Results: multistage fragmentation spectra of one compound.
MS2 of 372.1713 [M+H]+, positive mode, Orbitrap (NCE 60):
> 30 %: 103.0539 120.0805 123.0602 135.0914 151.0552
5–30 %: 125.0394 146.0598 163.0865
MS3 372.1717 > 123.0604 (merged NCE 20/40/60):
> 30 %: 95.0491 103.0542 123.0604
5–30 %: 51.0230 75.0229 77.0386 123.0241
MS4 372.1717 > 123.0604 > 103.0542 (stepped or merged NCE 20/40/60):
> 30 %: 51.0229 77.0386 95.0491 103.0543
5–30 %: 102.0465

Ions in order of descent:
C20H23FN3O3+ -(C12H15N3O3)-> C8H8F+ -(FH)-> C8H7+
Formula	C20H22FN3O3
Smiles	CC(=O)Nc1c(C)cc(NC(=O)NC2COc3ccc(F)cc3C2)cc1C
